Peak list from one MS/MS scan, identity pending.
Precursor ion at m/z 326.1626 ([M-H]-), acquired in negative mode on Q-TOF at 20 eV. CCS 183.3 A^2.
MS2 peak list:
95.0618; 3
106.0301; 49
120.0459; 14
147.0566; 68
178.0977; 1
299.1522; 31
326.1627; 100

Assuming [M-H]-, subtracting the adduct gives 326.1626 + 1.0073 = 327.1699 Da for the neutral.
Formula: C17H21N5O2, +1.1 ppm, RDBE 10 (one of 30 candidates at 10 ppm).
Candidate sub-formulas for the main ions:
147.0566 C8H7N2O-, loss of C9H13N3O
95.0618 C5H7N2-, loss of C12H13N3O2
Fragment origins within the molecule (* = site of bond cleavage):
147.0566 *c1cc(C)nc2onc(C)c12
95.0618 *n1nc(C)cc1C
It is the C17H21N5O2 compound drawn as Cc1cc(C(=O)NCCCn2nc(C)cc2C)c2c(C)noc2n1.
